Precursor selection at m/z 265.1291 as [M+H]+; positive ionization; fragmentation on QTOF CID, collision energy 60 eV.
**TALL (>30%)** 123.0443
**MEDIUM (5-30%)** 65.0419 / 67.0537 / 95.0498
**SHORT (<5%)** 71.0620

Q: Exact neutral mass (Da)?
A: 264.1222
Q: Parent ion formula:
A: C12H17N4O3+
Q: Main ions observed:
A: 123.0443 C7H7O2+, 95.0498 C6H7O+, 67.0537 C5H7+
Q: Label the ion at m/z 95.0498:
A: C6H7O+
Q: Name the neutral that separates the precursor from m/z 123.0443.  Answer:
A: C5H10N4O
Q: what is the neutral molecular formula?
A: C12H16N4O3
Q: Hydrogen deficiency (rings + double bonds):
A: 7
Q: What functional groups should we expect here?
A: amide; aniline nitrogen; furan
Q: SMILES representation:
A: Cc1coc(C)c1C(=O)NCc1nc(N(C)C)no1
Q: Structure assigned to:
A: N-{[3-(dimethylamino)-1,2,4-oxadiazol-5-yl]methyl}-2,4-dimethylfuran-3-carboxamide
